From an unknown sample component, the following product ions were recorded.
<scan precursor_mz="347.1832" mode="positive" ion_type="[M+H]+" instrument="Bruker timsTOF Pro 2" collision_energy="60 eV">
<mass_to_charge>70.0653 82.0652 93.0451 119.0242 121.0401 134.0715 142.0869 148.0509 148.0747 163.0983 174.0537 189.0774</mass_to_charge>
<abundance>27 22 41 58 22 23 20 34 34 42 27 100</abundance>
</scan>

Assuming [M+H]+, subtracting the adduct gives 347.1832 - 1.0073 = 346.1759 Da for the neutral.
10 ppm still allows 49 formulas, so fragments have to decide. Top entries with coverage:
C16H22N6O3 +1.7 ppm, 100%
C14H24F2N6S +2.3 ppm, 67%
C10H23N10O2P +4.7 ppm, 78%
C14H19FN10 -5.5 ppm, 96%
C16H22F4N4 -6.2 ppm, 91%
Assigning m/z 142.0869 as C7H12NO2+ works for C16H22N6O3; the same peak has no subformula in C14H19FN10.
Top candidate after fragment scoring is C16H22N6O3 at +1.7 ppm with RDBE 9.
The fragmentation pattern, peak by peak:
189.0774 C9H9N4O+, loss of C7H14N2O2
163.0983 C8H11N4+, loss of C8H12N2O3
148.0509 C7H6N3O+, loss of C9H17N3O2
134.0715 C7H8N3+, loss of C9H15N3O3
93.0451 C5H5N2+, loss of C11H18N4O3
82.0652 C5H8N+, loss of C11H15N5O3
70.0653 C4H8N+, loss of C12H15N5O3
Likely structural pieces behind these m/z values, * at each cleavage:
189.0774 *C(=O)Nc1cnc2c(c1)c(C)nn2C
163.0983 *Nc1cnc2c(c1)c(C)nn2C
82.0652 *C1CCCN(*)C1
What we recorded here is methyl 3-[({1,3-dimethyl-1H-pyrazolo[3,4-b]pyridin-5-yl}carbamoyl)amino]piperidine-1-carboxylate, with formula C16H22N6O3 and SMILES COC(=O)N1CCCC(NC(=O)Nc2cnc3c(c2)c(C)nn3C)C1.
